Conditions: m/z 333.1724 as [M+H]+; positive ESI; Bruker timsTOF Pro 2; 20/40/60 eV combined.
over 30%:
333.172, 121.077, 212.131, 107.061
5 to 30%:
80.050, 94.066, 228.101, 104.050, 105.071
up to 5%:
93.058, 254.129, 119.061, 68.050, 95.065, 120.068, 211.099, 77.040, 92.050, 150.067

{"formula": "C20H20N4O", "smiles": "Cc1cnc(C(=O)N(CCc2ccccc2)Cc2ccncc2)cn1", "name": "5-methyl-N-(2-phenylethyl)-N-[(pyridin-4-yl)methyl]pyrazine-2-carboxamide"}
